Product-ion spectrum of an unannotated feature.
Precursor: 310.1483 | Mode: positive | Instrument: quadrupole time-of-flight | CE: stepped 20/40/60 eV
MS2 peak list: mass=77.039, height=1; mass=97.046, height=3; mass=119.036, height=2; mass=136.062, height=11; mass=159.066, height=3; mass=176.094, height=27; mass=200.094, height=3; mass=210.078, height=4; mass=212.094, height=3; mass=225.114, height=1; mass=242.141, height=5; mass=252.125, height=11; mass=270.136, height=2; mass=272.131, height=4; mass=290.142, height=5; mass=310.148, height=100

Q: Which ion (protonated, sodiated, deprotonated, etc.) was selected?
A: [M+H]+
Q: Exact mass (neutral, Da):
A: 309.1401
Q: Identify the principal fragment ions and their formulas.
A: 290.142 C14H17FN5O+, 252.125 C11H15FN5O+, 242.141 C13H16N5+, 210.078 C11H8N5+, 200.094 C10H10N5+, 176.094 C8H10N5+, 159.066 C8H7N4+, 136.062 C5H6N5+
Q: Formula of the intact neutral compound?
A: C14H17F2N5O
Q: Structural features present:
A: alcohol, imidazole, pyrimidine
Q: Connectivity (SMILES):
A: OC1C(Nc2ncnc3c2ncn3C2CC2)CCCC1(F)F
